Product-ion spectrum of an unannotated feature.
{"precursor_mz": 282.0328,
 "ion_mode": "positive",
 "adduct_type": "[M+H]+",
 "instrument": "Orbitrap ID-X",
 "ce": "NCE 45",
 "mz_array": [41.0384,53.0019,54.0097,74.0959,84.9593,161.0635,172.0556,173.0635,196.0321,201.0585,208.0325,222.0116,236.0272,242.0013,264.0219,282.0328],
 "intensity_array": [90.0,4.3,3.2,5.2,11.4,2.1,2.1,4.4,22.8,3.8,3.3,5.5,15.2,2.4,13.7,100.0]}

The [M+H]+ assignment implies a neutral mass of 282.0328 - 1.0073 = 281.0255 Da.
5 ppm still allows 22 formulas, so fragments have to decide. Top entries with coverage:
C13H9ClFNO3 +0.1 ppm, 91%
C12H9FNO4P +0.7 ppm, 91%
C11H5F2N3O4 +2.5 ppm, 74%
Tie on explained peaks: C13H9ClFNO3 vs C12H9FNO4P. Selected C13H9ClFNO3 at +0.1 ppm, RDBE 9.
Fragment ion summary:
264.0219 C13H8ClFNO2+, loss of water (H2O)
236.0272 C12H8ClFNO+, loss of formic acid (or H2O + CO) (CH2O2)
222.0116 C11H6ClFNO+, loss of C2H4O2
196.0321 C10H8ClFN+, loss of C3H2O3
41.0384 C3H5+, loss of C10H5ClFNO3
Final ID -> O=C(O)c1cn(C2CC2)c2cc(Cl)c(F)cc2c1=O | C13H9ClFNO3
